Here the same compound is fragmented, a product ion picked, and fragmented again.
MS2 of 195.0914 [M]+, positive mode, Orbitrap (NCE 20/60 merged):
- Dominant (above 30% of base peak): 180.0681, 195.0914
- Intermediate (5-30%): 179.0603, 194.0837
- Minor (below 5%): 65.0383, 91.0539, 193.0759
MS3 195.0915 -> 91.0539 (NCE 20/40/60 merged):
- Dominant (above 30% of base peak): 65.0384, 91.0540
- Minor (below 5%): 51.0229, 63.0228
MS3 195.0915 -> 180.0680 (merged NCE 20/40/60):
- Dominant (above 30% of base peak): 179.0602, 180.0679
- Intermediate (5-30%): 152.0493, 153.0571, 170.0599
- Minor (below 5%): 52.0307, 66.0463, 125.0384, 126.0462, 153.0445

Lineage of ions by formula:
C13H11N2+ -(CH3)-> C12H8N2+
- Candidate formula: C13H11N2+
- Suggested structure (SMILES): [n+]1(C)c2ccccc2nc2ccccc21
- So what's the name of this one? 5-methylphenazin-5-ium
